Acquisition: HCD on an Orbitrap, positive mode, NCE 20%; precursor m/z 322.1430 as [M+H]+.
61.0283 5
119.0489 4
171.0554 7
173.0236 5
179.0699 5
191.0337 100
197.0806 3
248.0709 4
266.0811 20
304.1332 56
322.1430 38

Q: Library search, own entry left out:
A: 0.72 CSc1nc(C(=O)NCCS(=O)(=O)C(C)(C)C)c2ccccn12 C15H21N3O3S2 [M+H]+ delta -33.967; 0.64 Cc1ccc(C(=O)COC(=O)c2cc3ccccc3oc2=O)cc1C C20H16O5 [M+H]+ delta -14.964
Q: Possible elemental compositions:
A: C10H17F2N7O3 (-1.2 ppm), C18H21F2NS (-1.7 ppm), C12H20F5NO3 (-1.9 ppm), C20H19NO3 (-2.4 ppm), C13H24FN3OS2 (+3.9 ppm); 21 CHNOPSFCl formulas within 5 ppm
Q: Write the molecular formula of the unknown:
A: C20H19NO3
Q: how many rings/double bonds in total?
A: 12
Q: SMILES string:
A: CCC(C)c1ccc(NC(=O)c2cc3ccccc3c(=O)o2)cc1
